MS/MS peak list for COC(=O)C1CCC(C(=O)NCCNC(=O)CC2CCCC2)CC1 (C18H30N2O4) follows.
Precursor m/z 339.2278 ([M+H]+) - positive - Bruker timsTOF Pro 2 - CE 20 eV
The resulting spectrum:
strong (>30%): 339.229 [C18H31N2O4+] 229.155 [C11H21N2O3+] 212.129 [C11H18NO3+] 154.123 [C9H16NO+]
medium (5-30%): 307.203 [C17H27N2O3+] 211.145 [C11H19N2O2+] 171.150 [C9H19N2O+] 169.087 [C9H13O3+] 153.140 [C9H17N2+] 141.092 [C8H13O2+]
weak (<5%): 197.129 [C10H17N2O2+] 180.102 [C10H14NO2+] 109.066 [C7H9O+] 81.071 [C6H9+]
CCS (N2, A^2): 187.4
